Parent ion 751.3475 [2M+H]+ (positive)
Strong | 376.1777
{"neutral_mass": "375.1695", "formula": "C21H21N5O2", "rdbe": "14", "instrument": "Bruker timsTOF Pro 2", "collision_energy": "20 eV", "ccs": "266.2"}
